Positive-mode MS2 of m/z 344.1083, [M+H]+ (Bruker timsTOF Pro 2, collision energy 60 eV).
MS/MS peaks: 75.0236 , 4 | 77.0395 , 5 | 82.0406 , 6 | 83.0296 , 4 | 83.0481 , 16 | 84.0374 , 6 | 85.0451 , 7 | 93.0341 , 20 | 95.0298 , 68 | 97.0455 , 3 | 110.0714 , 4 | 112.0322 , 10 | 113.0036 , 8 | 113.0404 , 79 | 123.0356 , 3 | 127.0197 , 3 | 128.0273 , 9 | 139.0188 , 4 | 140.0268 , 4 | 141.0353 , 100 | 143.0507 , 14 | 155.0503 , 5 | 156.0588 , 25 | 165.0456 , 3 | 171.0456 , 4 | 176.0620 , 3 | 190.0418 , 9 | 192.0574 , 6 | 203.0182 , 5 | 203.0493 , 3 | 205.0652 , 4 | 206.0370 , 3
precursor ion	C14H19FN3O4S+
fragments	203.0182 C8H8FO3S+; 155.0503 C8H8FO2+; 143.0507 C7H8FO2+; 141.0353 C7H6FO2+; 128.0273 C4H6N3S+; 113.0404 C6H6FO+; 110.0714 C5H8N3+; 95.0298 C6H4F+
formula	C14H18FN3O4S
rdbe	7
smiles	COc1cc(F)c(S(=O)(=O)Nc2ccnn2C(C)C)cc1OC
